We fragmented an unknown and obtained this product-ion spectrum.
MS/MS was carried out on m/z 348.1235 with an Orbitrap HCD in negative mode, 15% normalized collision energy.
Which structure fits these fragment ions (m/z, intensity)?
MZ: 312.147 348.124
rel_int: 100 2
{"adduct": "[M+Cl]-", "formula": "C16H19N5O2", "smiles": "CNC(=O)C1CCCCN1C(=O)c1cccc(-c2ncn[nH]2)c1"}
